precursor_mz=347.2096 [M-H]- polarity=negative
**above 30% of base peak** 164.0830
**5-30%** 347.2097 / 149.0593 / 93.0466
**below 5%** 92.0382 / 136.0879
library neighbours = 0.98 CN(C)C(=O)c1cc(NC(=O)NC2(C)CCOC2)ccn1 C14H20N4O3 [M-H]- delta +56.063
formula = C18H28N4O3
fragments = 164.0830 C8H10N3O-, 149.0593 C9H9O2-, 93.0466 C5H5N2-, 92.0382 C5H4N2-
groups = amide, urea, pyridine
smiles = CC(C)C1OCCCC1CNC(=O)Nc1ccnc(C(=O)N(C)C)c1
name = N,N-dimethyl-4-[({[2-(propan-2-yl)oxan-3-yl]methyl}carbamoyl)amino]pyridine-2-carboxamide
instrument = Bruker timsTOF Pro 2
collision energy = 20/40/60 eV combined
ccs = 198.1
